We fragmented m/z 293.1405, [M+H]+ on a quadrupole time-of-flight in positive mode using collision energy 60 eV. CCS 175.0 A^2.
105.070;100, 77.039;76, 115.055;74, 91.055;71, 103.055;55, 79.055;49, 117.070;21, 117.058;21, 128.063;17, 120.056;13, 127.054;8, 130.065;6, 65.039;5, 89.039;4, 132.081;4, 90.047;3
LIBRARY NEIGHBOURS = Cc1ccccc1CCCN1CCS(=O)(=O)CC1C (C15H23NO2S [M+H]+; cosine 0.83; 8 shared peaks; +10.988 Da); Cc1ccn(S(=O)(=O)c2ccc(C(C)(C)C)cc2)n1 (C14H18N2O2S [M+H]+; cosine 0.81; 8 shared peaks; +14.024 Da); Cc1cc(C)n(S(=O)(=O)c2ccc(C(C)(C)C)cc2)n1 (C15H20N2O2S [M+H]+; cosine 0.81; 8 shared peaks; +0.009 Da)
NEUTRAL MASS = 292.1324
CANDIDATE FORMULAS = C14H25FOS2 (+0.5 ppm), C17H16N4O (+2.8 ppm), C15H21N2O2P (-2.9 ppm); 25 CHNOPSFCl formulas within 10 ppm
FORMULA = C17H16N4O
FRAGMENTS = 115.055 C9H7+; 105.070 C8H9+; 103.055 C8H7+; 91.055 C7H7+; 77.039 C6H5+
SMILES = O=C(Cn1nnc2ccccc21)NC1CC1c1ccccc1
